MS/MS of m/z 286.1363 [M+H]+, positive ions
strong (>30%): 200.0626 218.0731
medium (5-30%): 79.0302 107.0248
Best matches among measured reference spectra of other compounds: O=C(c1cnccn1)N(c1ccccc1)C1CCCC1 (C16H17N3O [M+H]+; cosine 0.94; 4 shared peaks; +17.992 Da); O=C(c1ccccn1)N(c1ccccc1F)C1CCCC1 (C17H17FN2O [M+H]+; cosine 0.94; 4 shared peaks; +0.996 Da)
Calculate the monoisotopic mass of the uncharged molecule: 285.1277
Possible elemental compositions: C13H17F2N3O2 (+0.5 ppm), C16H16FN3O (+4.5 ppm), C19H15N3 (+8.5 ppm); 21 CHNOPSFCl formulas within 10 ppm
Assigned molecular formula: C16H16FN3O
Which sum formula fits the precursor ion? C16H17FN3O+
Assigned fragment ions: 218.0731 C11H9FN3O+; 200.0626 C11H7FN3+; 107.0248 C5H3N2O+
Compound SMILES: O=C(c1cnccn1)N(c1ccccc1F)C1CCCC1
Instrument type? Bruker timsTOF Pro 2
CE: 20 eV
CCS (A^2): 160.0
